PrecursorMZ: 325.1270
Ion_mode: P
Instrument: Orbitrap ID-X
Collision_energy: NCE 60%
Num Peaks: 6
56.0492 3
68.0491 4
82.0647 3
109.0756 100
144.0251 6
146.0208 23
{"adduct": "[M+H]+", "precursor_ion": "C15H16F3N4O+", "formula": "C15H15F3N4O", "groups": "amide; pyridine; pyrazole; trifluoromethyl", "smiles": "Cn1ncc2c1CCCN(C(=O)c1ncccc1C(F)(F)F)C2"}
